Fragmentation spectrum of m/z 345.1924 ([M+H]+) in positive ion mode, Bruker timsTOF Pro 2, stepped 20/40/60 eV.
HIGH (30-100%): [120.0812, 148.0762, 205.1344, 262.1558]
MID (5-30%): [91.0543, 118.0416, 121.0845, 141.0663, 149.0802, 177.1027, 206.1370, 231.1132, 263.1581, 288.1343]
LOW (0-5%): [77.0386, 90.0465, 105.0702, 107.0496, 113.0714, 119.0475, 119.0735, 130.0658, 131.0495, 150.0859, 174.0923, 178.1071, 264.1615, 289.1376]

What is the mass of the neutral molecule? 344.1848. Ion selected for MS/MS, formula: C18H25N4O3+. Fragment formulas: 262.1558 C14H20N3O2+, 205.1344 C12H17N2O+, 148.0762 C9H10NO+, 141.0663 C6H9N2O2+, 120.0812 C8H10N+. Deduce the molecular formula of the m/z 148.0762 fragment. C9H10NO+. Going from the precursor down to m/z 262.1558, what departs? C4H5NO. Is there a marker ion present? 91.0543 = benzyl/tropylium. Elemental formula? C18H24N4O3. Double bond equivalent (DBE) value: 9. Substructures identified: amide; urea; benzene ring. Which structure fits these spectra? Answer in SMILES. C(NC(=O)NC1CC1)C(=O)N(Cc1ccc(C(=O)NC)cc1)C1CC1.
